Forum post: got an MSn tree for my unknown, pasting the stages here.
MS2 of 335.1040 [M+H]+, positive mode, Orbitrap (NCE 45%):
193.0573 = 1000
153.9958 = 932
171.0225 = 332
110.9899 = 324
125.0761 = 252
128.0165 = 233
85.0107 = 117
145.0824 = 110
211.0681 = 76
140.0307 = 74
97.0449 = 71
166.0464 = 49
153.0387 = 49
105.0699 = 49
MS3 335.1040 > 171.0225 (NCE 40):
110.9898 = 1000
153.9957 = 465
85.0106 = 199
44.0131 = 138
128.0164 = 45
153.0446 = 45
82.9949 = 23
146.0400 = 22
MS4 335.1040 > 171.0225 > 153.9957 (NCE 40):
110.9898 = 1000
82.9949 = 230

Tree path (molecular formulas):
C14H18F3N2O2S+ -(C8H11F3)-> C6H7N2O2S+ -(H3N)-> C6H4NO2S+
1. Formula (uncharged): C14H17F3N2O2S
2. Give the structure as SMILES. NC(=O)c1ccc(C(=O)NCC2CCC(C(F)(F)F)CC2)s1
